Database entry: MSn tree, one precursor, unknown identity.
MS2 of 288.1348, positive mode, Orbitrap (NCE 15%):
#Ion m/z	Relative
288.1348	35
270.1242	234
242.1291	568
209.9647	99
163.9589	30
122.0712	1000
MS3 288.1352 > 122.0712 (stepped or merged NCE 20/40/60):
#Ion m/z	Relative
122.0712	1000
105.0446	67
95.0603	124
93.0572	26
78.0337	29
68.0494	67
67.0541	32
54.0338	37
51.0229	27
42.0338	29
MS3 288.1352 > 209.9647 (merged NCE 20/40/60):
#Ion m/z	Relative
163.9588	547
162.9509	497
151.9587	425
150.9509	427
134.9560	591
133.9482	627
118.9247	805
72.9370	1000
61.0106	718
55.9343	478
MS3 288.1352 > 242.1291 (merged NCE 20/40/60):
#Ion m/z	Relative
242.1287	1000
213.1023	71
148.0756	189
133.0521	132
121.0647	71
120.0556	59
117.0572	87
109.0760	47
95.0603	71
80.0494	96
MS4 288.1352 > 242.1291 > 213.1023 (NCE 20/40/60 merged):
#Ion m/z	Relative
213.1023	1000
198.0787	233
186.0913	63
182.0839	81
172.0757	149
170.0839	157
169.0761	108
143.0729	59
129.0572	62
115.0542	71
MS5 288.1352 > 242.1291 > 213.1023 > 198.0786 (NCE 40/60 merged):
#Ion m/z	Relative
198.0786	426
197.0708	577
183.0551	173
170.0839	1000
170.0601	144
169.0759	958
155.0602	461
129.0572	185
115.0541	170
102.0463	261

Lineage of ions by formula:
C15H18N3O3+ -(C9H10O3)-> C6H8N3+
C15H18N3O3+ -(CH2O2)-> C14H16N3O+ -(CH3N)-> C13H13N2O+ -(CH3)-> C12H10N2O+
{"adduct": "[M+H]+", "formula": "C15H17N3O3", "smiles": "COc1cccc(C(O)C(=O)N2CCc3cn[nH]c3C2)c1"}
